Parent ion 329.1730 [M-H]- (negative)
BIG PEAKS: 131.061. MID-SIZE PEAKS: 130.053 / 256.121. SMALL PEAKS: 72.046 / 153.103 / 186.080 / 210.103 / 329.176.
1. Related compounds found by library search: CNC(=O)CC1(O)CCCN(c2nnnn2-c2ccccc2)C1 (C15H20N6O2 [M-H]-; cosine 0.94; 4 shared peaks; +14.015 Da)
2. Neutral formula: C16H22N6O2
3. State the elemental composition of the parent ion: C16H21N6O2-
4. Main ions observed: 256.121 C13H14N5O-; 72.046 C3H6NO-
5. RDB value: 9
6. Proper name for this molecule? 2-{3-hydroxy-1-[1-(4-methylphenyl)-1H-1,2,3,4-tetrazol-5-yl]piperidin-3-yl}-N-methylacetamide
7. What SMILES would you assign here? CNC(=O)CC1(O)CCCN(c2nnnn2-c2ccc(C)cc2)C1
8. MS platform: Bruker timsTOF Pro 2
9. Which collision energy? stepped 20/40/60 eV
10. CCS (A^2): 173.9
